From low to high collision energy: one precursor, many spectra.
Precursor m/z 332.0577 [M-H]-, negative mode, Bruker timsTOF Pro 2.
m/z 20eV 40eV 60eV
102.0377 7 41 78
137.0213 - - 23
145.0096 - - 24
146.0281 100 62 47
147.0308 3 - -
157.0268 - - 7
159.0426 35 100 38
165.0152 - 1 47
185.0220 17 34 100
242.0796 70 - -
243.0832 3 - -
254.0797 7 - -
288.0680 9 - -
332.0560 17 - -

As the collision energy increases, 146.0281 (C5H8NO2S-) gives way to 185.0220 (C9H4F3O-) as the dominant ion.
1. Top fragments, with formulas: 242.0796 C12H11F3NO-; 185.0220 C9H4F3O-; 165.0152 C9H3F2O-; 159.0426 C8H6F3-; 146.0281 C5H8NO2S-; 145.0096 C9H2FO-; 137.0213 C8H3F2-; 102.0377 C4H8NS-
2. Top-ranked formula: C14H14F3NO3S
3. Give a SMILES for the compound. c1(CC(=O)NC2(C(=O)O)CCSC2)ccc(C(F)(F)F)cc1
